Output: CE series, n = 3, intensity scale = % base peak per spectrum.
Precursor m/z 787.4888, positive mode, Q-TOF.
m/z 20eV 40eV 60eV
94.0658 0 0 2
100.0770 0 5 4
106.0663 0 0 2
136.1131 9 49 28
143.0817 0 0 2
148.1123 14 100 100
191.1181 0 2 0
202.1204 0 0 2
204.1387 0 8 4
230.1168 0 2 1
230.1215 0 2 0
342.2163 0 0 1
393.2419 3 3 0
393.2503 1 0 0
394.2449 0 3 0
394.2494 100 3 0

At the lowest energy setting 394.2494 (C24H32N3O2+) is the base peak; at the highest, 148.1123 (C10H14N+) is.
- Ionized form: [2M+H]+
- Annotated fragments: 394.2494 C24H32N3O2+, 148.1123 C10H14N+, 136.1131 C9H14N+
- Molecular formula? C24H31N3O2
- Identified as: rac-(2R,3aR,7aR)-2-phenyl-N-{[4-(propylamino)phenyl]methyl}-octahydrofuro[3,2-b]pyridine-4-carboxamide
- Compound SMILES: CCCNc1ccc(CNC(=O)N2CCCC3OC(c4ccccc4)CC32)cc1
